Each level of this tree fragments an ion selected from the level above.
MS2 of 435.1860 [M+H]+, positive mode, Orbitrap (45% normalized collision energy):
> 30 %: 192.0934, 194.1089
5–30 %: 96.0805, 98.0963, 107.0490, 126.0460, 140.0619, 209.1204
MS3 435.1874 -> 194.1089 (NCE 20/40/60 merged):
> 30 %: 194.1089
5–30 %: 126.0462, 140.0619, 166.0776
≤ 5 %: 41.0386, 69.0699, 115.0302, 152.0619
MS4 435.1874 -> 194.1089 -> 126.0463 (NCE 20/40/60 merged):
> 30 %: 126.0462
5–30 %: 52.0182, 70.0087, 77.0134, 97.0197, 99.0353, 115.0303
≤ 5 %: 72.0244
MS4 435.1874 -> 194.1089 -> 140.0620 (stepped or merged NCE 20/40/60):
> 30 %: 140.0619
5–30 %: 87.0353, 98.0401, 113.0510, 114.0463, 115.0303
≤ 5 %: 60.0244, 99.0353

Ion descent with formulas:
C21H28FN4O3S+ -(C11H15NO3S)-> C10H13FN3+ -(C5H8)-> C5H5FN3+
C21H28FN4O3S+ -(C11H15NO3S)-> C10H13FN3+ -(C4H6)-> C6H7FN3+
formula: C21H27FN4O3S
smiles: CC(C)S(=O)(=O)c1ccc(CC(=O)NCC2CCN(c3ncc(F)cn3)CC2)cc1
